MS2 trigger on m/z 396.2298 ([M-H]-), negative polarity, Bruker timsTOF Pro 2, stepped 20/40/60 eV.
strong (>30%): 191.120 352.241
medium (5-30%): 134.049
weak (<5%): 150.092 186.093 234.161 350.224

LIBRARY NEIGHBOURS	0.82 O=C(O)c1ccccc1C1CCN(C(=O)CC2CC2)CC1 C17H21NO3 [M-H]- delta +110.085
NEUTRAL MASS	397.2365
CANDIDATE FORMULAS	C23H31N3O3 (+1.3 ppm), C15H36ClN7OS (-5.0 ppm), C16H36FN5OS2 (+6.4 ppm); 48 CHNOPSFCl formulas within 10 ppm
FORMULA	C23H31N3O3
FRAGMENTS	352.241 C22H30N3O-, 191.120 C11H15N2O-, 134.049 C7H6N2O-
NEUTRAL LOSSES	CO2 (carbon dioxide) to 352.241
SMILES	C1CN(C(=O)Cc2c(C)nn(CC(C)C)c2C)CCC1(C(=O)O)c1ccccc1
